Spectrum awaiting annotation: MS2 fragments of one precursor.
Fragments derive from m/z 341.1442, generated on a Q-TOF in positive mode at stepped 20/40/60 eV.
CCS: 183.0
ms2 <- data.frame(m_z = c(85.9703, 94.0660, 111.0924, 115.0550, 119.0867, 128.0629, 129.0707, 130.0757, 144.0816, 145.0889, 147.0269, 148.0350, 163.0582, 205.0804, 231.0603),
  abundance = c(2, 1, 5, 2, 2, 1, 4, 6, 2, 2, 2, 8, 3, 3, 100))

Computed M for [M+H]+: 341.1442 - 1.0073 = 340.1369
Against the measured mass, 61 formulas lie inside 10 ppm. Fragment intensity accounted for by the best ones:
C15H21FN4O2S 0.0 ppm, 96%
C16H25N2O2PS -1.5 ppm, 96%
C18H20N4OS +3.4 ppm, 96%
Both C18H20N4OS and C15H21FN4O2S account for the product ions equally. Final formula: C18H20N4OS (+3.4 ppm, RDBE 11).
Major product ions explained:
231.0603 C12H11N2OS+, loss of C6H10N2
111.0924 C6H11N2+, loss of C12H10N2OS
Which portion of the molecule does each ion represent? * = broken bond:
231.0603 *C(=O)Nc1ncc(-c2ccc(C)cc2C)s1
111.0924 *NCCn1cccc1
These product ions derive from Cc1ccc(-c2cnc(NC(=O)NCCn3cccc3)s2)c(C)c1, molecular formula C18H20N4OS.
